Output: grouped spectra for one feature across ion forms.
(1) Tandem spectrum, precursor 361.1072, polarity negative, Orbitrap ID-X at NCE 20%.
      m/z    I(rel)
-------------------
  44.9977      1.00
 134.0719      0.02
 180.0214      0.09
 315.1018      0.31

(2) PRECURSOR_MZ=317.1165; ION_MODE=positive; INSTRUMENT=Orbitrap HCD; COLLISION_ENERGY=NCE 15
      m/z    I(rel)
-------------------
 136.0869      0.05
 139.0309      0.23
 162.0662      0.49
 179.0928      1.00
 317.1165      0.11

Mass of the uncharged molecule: 316.1090 from 361.1072 as [M+HCOO]-; 316.1092 from 317.1165 as [M+H]+.
Question: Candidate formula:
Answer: C16H17ClN4O
Question: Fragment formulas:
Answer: from the [M+HCOO]- precursor, 315.1018 C16H16ClN4O-, 180.0214 C9H7ClNO-
Question: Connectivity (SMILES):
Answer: C1CN(C(=O)NC(C)c2cccc(Cl)c2)Cc2nccnc21
